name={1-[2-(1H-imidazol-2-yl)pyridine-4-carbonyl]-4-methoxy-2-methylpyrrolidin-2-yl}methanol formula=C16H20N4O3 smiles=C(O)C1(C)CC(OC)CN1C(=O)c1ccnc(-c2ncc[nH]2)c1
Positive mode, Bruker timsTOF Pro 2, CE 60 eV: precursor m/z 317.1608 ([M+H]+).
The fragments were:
mz,intensity
144.0562,100
117.0452,76
145.0637,70
213.0779,3
119.0604,3
135.0558,3
174.0681,3
172.0513,2
